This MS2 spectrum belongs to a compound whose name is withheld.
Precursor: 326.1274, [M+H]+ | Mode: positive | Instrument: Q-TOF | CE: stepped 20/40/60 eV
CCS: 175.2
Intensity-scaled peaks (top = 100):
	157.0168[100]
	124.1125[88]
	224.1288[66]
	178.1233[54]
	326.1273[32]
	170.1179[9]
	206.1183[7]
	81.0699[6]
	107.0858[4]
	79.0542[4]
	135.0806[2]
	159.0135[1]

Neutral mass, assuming [M+H]+: 326.1274 - 1.0073 = 325.1201 Da.
48 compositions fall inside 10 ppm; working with C15H20ClN3O3 (+2.5 ppm; RDBE 7).
Main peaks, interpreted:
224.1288 C12H18NO3+, loss of C3H3ClN2
206.1183 C12H16NO2+, loss of C3H5ClN2O
178.1233 C11H16NO+, loss of C4H5ClN2O2
170.1179 C9H16NO2+, loss of C6H5ClN2O
157.0168 C6H6ClN2O+, loss of C9H15NO2
124.1125 C8H14N+, loss of C7H7ClN2O3
107.0858 C8H11+, loss of C7H10ClN3O3
81.0699 C6H9+, loss of C9H12ClN3O3
79.0542 C6H7+, loss of C9H14ClN3O3
Fragment-to-structure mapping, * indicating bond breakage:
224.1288 *CCC(=O)N1C(C(=O)O)CC2CCCCC21
206.1183 *CCC(=O)N1C(C(*)=O)CC2CCCCC21
178.1233 *CCC(=O)N1C(*)CC2CCCCC21
170.1179 *N1C(C(=O)O)CC2CCCCC21
Everything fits 1-[3-(4-chloro-1H-pyrazol-1-yl)propanoyl]-octahydro-1H-indole-2-carboxylic acid, C15H20ClN3O3, SMILES C(=O)(O)C1CC2CCCCC2N1C(=O)CCn1cc(Cl)cn1.
